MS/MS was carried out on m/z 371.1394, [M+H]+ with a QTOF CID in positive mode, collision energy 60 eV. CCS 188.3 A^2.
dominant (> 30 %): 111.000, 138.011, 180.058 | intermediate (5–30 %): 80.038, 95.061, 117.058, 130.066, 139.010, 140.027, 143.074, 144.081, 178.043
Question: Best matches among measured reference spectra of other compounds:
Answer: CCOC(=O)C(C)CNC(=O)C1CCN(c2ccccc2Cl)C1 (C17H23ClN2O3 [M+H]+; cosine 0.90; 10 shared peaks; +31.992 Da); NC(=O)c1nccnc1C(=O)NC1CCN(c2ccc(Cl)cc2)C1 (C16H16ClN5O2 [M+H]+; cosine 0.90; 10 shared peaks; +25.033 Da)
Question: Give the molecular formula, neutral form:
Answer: C18H19ClN6O
Question: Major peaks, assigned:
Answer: 180.058 C10H11ClN+, 144.081 C10H10N+, 143.074 C10H9N+, 140.027 C7H7ClN+, 138.011 C7H5ClN+, 130.066 C9H8N+, 111.000 C6H4Cl+, 95.061 C5H7N2+
Question: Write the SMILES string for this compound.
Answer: CN(C)c1cnc(-c2noc(C3CCN(c4ccccc4Cl)C3)n2)cn1
